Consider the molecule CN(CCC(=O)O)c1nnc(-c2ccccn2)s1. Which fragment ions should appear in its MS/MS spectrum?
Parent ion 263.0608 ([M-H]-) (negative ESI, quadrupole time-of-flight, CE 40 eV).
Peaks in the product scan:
intense:
90.035, 118.041, 191.039 [C8H7N4S-]
moderate:
159.070, 160.064
Collision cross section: 176.6
